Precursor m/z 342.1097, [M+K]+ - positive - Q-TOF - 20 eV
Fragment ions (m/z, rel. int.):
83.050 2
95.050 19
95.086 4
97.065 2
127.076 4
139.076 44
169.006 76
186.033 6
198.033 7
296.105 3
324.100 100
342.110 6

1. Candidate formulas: C12H22ClN5O2 (+1.1 ppm), C17H21NO4 (-1.7 ppm), C10H21N7O2S (-4.0 ppm), C15H20F3NO2 (+6.4 ppm), C13H25N3OS2 (+8.7 ppm); 24 CHNOPSFCl formulas within 10 ppm
2. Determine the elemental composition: C17H21NO4
3. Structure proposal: C1COC(C)(C)CN(C(=O)CC2OC(=O)c3ccccc32)C1
